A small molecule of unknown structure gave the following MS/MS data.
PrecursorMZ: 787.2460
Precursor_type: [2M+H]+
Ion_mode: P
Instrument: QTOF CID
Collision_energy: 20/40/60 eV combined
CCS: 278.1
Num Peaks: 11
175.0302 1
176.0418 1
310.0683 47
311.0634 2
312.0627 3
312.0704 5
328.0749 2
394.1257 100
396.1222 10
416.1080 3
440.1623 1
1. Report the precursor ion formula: C36H47N6O6S4+
2. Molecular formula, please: C18H23N3O3S2
3. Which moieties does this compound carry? amide, sulfonamide, benzene ring, pyrrolidine, thiazole
4. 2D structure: CCCCC(=O)Nc1nc(-c2ccc(S(=O)(=O)N3CCCC3)cc2)cs1
